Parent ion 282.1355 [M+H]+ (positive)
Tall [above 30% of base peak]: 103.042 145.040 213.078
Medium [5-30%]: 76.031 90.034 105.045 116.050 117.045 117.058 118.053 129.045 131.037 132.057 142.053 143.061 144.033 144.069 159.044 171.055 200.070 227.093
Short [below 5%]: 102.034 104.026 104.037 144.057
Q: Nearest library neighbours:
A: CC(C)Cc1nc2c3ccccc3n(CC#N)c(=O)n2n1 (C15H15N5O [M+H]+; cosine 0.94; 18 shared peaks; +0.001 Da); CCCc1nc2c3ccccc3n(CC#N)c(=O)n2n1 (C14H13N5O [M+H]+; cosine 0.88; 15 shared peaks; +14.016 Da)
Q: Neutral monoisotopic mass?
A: 281.1277
Q: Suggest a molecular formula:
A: C15H15N5O
Q: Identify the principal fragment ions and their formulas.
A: 227.093 C12H11N4O+; 213.078 C11H9N4O+; 200.070 C10H8N4O+
Q: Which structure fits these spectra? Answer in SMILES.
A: CCCCc1nc2c3ccccc3n(CC#N)c(=O)n2n1
Q: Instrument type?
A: Bruker timsTOF Pro 2
Q: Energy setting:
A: 60 eV
Q: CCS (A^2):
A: 169.6
